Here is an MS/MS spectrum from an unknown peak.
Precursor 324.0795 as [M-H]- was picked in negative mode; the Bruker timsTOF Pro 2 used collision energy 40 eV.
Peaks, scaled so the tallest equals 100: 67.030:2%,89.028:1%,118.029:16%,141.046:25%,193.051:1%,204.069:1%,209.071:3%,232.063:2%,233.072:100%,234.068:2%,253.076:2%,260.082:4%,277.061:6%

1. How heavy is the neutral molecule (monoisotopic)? 325.0863
2. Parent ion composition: C17H11FN3O3-
3. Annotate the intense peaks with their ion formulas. 260.082 C16H10N3O-, 141.046 C9H5N2-, 118.029 C7H4NO-
4. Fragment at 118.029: C7H4NO-
5. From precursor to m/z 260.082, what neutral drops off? CHFO2
6. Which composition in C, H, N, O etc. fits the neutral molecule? C17H12FN3O3
7. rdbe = 13
8. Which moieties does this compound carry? carboxylic acid; amide; benzene ring; pyrazole; aryl fluoride
9. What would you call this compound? 4-fluoro-3-[3-(1H-pyrazol-1-yl)benzamido]benzoic acid
10. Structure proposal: O=C(O)c1ccc(F)c(NC(=O)c2cccc(-n3cccn3)c2)c1
